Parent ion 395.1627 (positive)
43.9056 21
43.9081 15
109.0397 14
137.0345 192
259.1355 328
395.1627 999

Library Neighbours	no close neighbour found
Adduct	[M+H]+
Formula	C20H19FN6O2
Fragments	259.1355 C14H16FN4+, 137.0345 C6H5N2O2+
Smiles	O=C(Cn1ncccc1=O)N1CCN(c2ncnc(-c3ccccc3)c2F)CC1
Instrument	Orbitrap ID-X
Collision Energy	NCE 15
